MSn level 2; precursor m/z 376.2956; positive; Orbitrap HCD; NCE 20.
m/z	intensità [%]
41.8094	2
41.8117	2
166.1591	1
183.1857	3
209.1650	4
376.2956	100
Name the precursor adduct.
[M+H]+
Which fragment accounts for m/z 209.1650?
C12H21N2O+
Precursor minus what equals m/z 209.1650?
C10H17NO
Chemical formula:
C22H37N3O2
Structure, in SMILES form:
O=C(NC1CCN(C2CCCCC2)CC1)NC1C2CCOC2C12CCCC2
